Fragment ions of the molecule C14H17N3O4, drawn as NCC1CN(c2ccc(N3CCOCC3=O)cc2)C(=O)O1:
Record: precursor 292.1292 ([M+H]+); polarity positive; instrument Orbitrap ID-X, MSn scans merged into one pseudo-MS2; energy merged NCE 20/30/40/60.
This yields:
56.0494 59
104.0493 9
130.0650 25
132.0806 11
134.0838 14
147.0915 9
193.0972 13
205.0972 100
219.1129 47
231.1130 59
237.0872 41
292.1297 72
